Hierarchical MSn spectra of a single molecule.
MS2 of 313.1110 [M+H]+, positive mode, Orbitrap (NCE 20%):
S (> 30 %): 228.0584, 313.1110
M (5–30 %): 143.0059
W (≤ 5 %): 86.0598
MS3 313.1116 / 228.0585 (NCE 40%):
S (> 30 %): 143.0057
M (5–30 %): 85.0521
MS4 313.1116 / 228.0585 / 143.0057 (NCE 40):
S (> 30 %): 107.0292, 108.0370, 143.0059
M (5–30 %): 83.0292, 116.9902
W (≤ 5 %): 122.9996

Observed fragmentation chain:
C15H19ClFN2O2+, minus C4H7NO gives C11H12ClFNO+, minus C4H7NO gives C7H5ClF+
What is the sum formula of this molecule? C15H18ClFN2O2. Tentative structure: c1(CN2CCOC(C(=O)NC3CC3)C2)c(F)cccc1Cl. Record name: 4-[(2-chloro-6-fluorophenyl)methyl]-N-cyclopropylmorpholine-2-carboxamide.
